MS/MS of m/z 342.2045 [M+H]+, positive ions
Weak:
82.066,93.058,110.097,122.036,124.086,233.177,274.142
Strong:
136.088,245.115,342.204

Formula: C17H23N7O
Fragments: 274.142 C12H16N7O+; 245.115 C11H13N6O+; 136.088 C7H10N3+; 124.086 C6H10N3+; 82.066 C5H8N+
Smiles: CC1=CCCN(C(=O)Nc2cnn(Cc3nnc4n3CCCC4)c2)C1
Instrument: Bruker timsTOF Pro 2
Collision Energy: stepped 20/40/60 eV
Ccs: 187.2
